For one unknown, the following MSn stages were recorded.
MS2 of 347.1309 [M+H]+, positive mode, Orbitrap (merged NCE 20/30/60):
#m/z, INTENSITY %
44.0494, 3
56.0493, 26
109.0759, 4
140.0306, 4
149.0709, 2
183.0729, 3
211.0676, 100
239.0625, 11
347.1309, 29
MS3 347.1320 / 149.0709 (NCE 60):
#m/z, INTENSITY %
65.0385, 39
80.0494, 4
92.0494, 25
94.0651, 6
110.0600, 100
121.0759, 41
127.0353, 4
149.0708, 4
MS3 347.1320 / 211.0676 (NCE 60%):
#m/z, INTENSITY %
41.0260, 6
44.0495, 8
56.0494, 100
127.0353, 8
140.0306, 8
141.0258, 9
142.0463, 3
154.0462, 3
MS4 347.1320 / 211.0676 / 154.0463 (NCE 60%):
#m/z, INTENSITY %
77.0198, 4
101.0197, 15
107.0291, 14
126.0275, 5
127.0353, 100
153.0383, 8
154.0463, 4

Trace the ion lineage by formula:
C17H17F2N4O2+, minus C9H8F2N2O gives C8H9N2O+
C17H17F2N4O2+, minus C7H8N2O gives C10H9F2N2O+, minus C2H3NO gives C8H6F2N+
Formula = C17H16F2N4O2
Smiles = Cc1ccnc(NC(=O)CN2CCN(c3ccc(F)c(F)c3)C2=O)c1
